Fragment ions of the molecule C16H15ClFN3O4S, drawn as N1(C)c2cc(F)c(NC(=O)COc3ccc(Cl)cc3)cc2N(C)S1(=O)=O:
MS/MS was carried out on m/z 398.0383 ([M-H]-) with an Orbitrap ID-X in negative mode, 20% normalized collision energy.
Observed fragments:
334.0755 | 100%; 314.0695 | 5%; 286.0744 | 18%; 276.0700 | 18%; 272.0588 | 5%; 174.0665 | 12%; 167.0618 | 7%; 166.0778 | 2%; 126.9950 | 23%
